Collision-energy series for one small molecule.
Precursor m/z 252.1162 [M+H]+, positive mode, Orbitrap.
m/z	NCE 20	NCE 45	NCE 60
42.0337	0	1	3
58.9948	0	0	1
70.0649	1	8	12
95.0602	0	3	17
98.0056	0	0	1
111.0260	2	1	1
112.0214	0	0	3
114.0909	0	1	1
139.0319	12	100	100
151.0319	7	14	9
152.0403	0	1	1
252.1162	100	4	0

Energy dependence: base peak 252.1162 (C12H18N3OS+) at low CE -> 139.0319 (C6H7N2S+) at high CE.
1. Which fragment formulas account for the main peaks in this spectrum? 151.0319 C7H7N2S+; 139.0319 C6H7N2S+; 70.0649 C4H8N+
2. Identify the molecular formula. C12H17N3OS
3. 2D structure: C1CC(NCc2c(C)nc3sccn23)CCO1
